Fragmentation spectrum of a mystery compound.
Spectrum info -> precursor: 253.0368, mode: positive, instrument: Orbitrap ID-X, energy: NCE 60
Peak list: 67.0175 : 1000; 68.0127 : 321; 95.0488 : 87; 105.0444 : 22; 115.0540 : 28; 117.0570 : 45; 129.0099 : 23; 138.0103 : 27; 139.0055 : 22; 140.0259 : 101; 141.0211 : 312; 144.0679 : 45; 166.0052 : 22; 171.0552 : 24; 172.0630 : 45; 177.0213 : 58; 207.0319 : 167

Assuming [M+H]+, subtracting the adduct gives 253.0368 - 1.0073 = 252.0295 Da for the neutral.
Formula: C11H9ClN2O3, -2.6 ppm, RDBE 8 (one of 14 candidates at 5 ppm).
Assigned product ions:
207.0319 C10H8ClN2O+, loss of formic acid (or H2O + CO) (CH2O2)
177.0213 C9H6ClN2+, loss of C2H4O3
172.0630 C10H8N2O+, loss of CH2ClO2
144.0679 C9H8N2+, loss of C2H2ClO3
140.0259 C7H7ClN+, loss of C4H3NO3
117.0570 C8H7N+, loss of C3H3ClNO3
68.0127 C3H2NO+, loss of C8H8ClNO2
67.0175 C4H3O+, loss of C7H7ClN2O2
Each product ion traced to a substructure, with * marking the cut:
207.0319 *CC1=NN(c2cccc(Cl)c2)C(=O)C1
172.0630 *CC1=NN(c2cccc(*)c2)C(=O)C1
Final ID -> O=C(O)CC1=NN(c2cccc(Cl)c2)C(=O)C1 | C11H9ClN2O3
